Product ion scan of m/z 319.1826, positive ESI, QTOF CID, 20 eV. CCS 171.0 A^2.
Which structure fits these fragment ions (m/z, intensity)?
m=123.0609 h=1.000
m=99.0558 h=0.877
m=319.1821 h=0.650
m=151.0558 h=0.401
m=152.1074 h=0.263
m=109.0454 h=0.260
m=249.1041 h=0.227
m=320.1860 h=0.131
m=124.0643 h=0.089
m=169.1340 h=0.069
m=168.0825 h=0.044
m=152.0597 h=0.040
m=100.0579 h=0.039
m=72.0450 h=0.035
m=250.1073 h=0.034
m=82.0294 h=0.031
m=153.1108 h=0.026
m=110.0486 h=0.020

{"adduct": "[M+H]+", "formula": "C18H23FN2O2", "smiles": "CCC(CC)c1cc(CNC(=O)CCc2ccc(F)cc2)on1"}
